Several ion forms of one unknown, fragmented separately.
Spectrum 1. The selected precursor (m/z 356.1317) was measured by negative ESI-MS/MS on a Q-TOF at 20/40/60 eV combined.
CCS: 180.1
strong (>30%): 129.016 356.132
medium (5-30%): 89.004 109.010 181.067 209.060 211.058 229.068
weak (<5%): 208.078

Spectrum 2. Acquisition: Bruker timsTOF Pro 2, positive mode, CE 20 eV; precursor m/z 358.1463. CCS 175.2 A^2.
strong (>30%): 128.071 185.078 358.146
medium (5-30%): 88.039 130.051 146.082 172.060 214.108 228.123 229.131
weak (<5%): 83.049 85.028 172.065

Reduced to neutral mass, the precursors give 357.1390 from 356.1317 as [M-H]-, 357.1390 from 358.1463 as [M+H]+.
FORMULA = C17H21F2NO5
FRAGMENTS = from the [M+H]+ precursor, 229.131 C11H19NO4+, 228.123 C11H18NO4+, 185.078 C10H11F2O+, 146.082 C6H12NO3+, 128.071 C6H10NO2+
SMILES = CC(C)C(Oc1ccc(F)cc1F)C(=O)N1CCOC(CC(=O)O)C1
